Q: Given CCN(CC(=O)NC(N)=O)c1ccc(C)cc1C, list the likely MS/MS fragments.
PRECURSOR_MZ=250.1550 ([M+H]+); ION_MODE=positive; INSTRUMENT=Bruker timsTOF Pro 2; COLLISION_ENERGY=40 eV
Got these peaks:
+++ (above 30% of base peak)	162.1284 [C11H16N+], 134.0970 [C9H12N+], 132.0812 [C9H10N+]
++ (5-30%)	149.1200 [C10H15N+], 147.1047 [C10H13N+], 105.0705 [C8H9+]
+ (below 5%)	121.0880 [C8H11N+], 120.0807 [C8H10N+], 119.0728 [C8H9N+], 107.0863 [C8H11+]
